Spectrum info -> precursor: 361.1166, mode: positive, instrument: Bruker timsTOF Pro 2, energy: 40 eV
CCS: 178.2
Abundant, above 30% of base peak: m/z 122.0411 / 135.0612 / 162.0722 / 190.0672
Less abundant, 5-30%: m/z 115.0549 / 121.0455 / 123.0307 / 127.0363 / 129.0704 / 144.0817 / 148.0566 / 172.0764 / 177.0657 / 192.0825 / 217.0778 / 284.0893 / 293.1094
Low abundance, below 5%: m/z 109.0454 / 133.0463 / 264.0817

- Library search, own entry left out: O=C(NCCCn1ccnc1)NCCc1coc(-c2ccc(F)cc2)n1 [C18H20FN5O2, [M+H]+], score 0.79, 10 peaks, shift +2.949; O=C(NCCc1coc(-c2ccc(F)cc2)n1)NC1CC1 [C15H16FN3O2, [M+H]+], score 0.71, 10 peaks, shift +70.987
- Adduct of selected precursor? [M+H]+
- Possible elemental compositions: C16H25ClN2OS2 (-1.0 ppm), C19H15F3N2O2 (+2.1 ppm), C12H12F4N8O (+6.4 ppm); 111 CHNOPSFCl formulas within 10 ppm
- Chemical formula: C19H15F3N2O2
- Precursor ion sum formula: C19H16F3N2O2+
- Label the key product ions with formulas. 192.0825 C11H11FNO+, 123.0307 C6H5NO2+, 122.0411 C4H6F2NO+, 109.0454 C7H6F+
- how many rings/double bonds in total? 12
- Identify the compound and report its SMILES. o1cc(CCNC(=O)C(F)(F)c2ccccc2)nc1-c1ccc(F)cc1
